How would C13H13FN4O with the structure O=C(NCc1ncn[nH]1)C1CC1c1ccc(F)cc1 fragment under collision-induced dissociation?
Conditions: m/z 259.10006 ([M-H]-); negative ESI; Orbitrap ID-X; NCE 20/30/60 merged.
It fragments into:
```text
(41.99807,46) = CNO-
(68.02489,11) = C2H2N3-
(97.05146,5) = C3H5N4-
(98.03548,25)
(178.06671,56)
(259.09943,100) = C13H12FN4O-
```
